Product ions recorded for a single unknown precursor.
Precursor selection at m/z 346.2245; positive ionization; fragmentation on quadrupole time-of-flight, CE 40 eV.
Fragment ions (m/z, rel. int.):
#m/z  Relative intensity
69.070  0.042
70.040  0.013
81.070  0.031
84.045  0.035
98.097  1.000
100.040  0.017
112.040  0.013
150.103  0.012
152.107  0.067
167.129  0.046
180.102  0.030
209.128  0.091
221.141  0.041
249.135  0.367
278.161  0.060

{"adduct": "[M+H]+", "precursor_ion": "C18H28N5O2+", "fragments": "278.161 C13H20N5O2+; 249.135 C12H17N4O2+; 209.128 C11H17N2O2+; 152.107 C9H14NO+; 98.097 C6H12N+", "formula": "C18H27N5O2", "groups": "amide, lactam, piperidine", "smiles": "O=C(C1CC(=O)N(C2CCCC2)C1)N1CCC(Cn2cncn2)CC1"}
